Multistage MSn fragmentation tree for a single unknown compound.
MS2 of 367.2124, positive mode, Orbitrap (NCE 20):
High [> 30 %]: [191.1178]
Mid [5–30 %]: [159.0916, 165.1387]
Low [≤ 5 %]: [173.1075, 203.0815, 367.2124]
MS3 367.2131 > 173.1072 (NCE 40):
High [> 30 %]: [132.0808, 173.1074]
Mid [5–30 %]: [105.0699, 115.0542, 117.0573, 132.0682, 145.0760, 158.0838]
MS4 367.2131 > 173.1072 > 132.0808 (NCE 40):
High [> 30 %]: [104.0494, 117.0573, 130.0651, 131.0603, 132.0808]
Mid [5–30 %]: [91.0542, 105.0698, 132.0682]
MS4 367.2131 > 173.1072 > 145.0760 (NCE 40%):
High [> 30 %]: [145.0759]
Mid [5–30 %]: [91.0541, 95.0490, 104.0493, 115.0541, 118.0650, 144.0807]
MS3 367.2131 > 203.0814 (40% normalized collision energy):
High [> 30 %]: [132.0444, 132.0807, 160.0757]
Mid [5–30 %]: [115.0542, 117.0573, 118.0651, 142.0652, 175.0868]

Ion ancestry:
C21H27N4O2+ -(C10H14N2O2)-> C11H13N2+ -(C2H3N)-> C9H10N+
C21H27N4O2+ -(C10H14N2O2)-> C11H13N2+ -(C2H4)-> C9H9N2+
C21H27N4O2+ -(C10H16N2)-> C11H11N2O2+
- How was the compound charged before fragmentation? [M+H]+
- Top-ranked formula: C21H26N4O2
- Molecular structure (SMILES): Cn1cc(C(=O)NCCC2C(=O)Nc3ccccc32)c(C2CCCCC2)n1
